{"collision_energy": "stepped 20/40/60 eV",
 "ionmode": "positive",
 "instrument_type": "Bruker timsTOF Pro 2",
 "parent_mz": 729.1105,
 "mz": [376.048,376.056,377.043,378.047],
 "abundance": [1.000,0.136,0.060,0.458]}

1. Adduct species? [2M+Na]+
2. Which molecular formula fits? C15H16ClN3O3S
3. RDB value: 9
4. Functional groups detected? alcohol, urea, pyridine, thiophene, aryl chloride
5. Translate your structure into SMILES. C1OCCC1(CO)NC(=O)Nc1cccnc1-c1ccc(Cl)s1
